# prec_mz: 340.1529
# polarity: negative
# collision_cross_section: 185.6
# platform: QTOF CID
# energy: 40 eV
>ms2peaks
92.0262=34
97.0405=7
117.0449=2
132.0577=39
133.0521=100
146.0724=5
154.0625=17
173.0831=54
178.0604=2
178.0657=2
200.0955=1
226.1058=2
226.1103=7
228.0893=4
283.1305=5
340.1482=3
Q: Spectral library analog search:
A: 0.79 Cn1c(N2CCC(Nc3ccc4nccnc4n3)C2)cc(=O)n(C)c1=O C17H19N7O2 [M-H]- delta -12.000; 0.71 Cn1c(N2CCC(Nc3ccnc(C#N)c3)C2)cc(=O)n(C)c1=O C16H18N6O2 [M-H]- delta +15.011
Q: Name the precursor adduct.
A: [M-H]-
Q: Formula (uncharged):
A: C16H19N7O2
Q: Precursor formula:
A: C16H18N7O2-
Q: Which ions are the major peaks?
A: 173.0831 C9H9N4-; 154.0625 C6H8N3O2-; 146.0724 C8H8N3-; 133.0521 C6H5N4-; 132.0577 C7H6N3-; 97.0405 C4H5N2O-; 92.0262 C4H2N3-
Q: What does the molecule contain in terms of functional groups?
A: pyrrolidine, pyrazole, pyrimidine
Q: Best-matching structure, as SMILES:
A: Cn1c(N2CCC(Nc3nccn4nccc34)C2)cc(=O)n(C)c1=O
